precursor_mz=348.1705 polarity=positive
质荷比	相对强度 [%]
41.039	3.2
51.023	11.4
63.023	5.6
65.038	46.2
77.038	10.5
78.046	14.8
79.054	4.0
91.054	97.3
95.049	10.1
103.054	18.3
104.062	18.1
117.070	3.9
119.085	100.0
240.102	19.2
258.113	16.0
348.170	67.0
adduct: [M+H]+
formula: C21H21N3O2
smiles: Cc1ccc(C)c(Cn2cccc(C(=O)Nc3cccc(C)n3)c2=O)c1
instrument: Orbitrap ID-X, MSn scans merged into one pseudo-MS2
collision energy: merged NCE 20/30/40/45/60
